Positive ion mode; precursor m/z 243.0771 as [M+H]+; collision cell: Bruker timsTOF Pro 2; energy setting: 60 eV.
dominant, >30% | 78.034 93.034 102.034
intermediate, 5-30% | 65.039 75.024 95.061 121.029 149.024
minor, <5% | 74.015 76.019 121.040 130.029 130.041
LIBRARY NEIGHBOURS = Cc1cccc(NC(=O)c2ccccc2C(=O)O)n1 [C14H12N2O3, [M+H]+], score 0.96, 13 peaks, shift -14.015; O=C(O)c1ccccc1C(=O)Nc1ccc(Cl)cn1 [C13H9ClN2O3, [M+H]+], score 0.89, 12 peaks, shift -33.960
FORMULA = C13H10N2O3
GROUPS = carboxylic acid; amide; benzene ring; pyridine
SMILES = O=C(O)c1ccccc1C(=O)Nc1ccccn1
